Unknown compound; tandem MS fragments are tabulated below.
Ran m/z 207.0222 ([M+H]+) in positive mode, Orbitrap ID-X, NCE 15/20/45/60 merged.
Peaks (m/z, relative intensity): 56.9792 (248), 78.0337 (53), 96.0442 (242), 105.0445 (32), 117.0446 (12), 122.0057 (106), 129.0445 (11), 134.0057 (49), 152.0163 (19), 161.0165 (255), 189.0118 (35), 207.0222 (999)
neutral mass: 206.0150
precursor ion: C9H7N2O2S+
fragments: 189.0118 C9H5N2OS+; 161.0165 C8H5N2S+; 78.0337 C5H4N+
neutral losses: H2O (water) to 189.0118, CH2O2 (formic acid (or H2O + CO)) to 161.0165
formula: C9H6N2O2S
rdbe: 8
groups: carboxylic acid; pyridine; thiazole
smiles: c1ccnc(-c2nc(C(=O)O)cs2)c1
